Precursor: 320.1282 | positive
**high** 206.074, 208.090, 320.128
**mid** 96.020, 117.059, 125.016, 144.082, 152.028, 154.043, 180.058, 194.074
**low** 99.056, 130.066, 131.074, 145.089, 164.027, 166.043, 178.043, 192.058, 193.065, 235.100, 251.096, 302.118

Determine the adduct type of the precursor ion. [M+H]+
Q: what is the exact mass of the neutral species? 319.1200
Elemental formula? C15H18ClN5O
Enter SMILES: Cc1ccc(Cl)cc1N1CCC(CNC(=O)c2c[nH]nn2)C1
Instrument: Bruker timsTOF Pro 2
Collision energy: stepped 20/40/60 eV
Collision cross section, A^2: 175.3
